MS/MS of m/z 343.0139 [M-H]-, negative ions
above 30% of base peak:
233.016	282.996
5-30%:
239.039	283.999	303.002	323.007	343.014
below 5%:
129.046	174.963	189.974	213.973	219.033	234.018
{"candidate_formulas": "C11H12ClF3N2O3S (+0.7 ppm), C14H14ClFN2OS2 (-2.4 ppm), C14H6ClFN6O2 (-3.8 ppm), C9H17ClF3O4PS (-4.1 ppm); 140 CHNOPSFCl formulas within 10 ppm", "formula": "C11H12ClF3N2O3S", "smiles": "O=C(CC(F)(F)F)NCCNS(=O)(=O)c1cccc(Cl)c1", "instrument": "Bruker timsTOF Pro 2", "collision_energy": "20 eV", "ccs": "170.9"}
